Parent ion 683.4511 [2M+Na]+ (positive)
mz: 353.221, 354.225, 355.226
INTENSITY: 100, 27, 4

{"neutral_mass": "330.2307", "formula": "C20H30N2O2", "instrument": "Bruker timsTOF Pro 2", "collision_energy": "60 eV", "ccs": "267.9"}
